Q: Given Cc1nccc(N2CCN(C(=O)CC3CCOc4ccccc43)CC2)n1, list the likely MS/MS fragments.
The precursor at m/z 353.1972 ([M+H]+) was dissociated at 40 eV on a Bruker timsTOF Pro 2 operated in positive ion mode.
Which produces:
105.071:129 122.072:145 133.065:712 136.088:539 177.114:136 179.130:999 353.198:428
Collision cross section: 181.2
